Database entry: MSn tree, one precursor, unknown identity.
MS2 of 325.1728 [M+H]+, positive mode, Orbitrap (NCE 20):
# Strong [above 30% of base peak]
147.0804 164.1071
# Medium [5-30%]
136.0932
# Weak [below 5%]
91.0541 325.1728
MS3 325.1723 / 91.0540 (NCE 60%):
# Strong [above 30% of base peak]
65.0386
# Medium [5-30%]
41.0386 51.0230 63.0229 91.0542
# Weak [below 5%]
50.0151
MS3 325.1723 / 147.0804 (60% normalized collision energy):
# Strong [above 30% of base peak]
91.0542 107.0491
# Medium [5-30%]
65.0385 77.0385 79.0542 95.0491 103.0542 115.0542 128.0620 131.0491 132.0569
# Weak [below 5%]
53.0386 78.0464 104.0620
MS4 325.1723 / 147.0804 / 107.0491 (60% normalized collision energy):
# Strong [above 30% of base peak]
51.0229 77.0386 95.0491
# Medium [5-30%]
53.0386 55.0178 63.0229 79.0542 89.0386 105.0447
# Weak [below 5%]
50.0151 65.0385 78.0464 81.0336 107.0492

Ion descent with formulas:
C17H23F2N2O2+, minus C10H16F2N2O2 gives C7H7+
C17H23F2N2O2+, minus C7H12F2N2O gives C10H11O+, minus C3H4 gives C7H7O+
Question: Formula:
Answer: C17H22F2N2O2
Question: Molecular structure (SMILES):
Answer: O=C(NCC1CCOc2ccccc21)NC1CCC(F)(F)CC1
